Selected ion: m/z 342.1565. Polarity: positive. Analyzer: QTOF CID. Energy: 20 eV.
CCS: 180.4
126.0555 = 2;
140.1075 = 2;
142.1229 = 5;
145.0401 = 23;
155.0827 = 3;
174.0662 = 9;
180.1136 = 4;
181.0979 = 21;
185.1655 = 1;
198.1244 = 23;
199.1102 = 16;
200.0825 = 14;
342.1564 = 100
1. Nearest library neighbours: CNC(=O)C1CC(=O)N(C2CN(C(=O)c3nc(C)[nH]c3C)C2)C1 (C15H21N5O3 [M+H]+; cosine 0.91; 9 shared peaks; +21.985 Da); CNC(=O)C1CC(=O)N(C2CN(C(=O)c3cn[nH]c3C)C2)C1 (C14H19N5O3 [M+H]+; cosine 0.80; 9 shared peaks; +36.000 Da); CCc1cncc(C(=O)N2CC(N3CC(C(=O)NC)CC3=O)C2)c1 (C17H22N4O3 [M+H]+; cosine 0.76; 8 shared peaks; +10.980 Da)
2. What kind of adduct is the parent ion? [M+H]+
3. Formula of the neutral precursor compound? C17H19N5O3
4. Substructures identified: amide, lactam, pyridine
5. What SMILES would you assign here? O=C1CC(C(=O)NC)CN1C1CN(C(=O)c2c[nH]c3cccnc23)C1
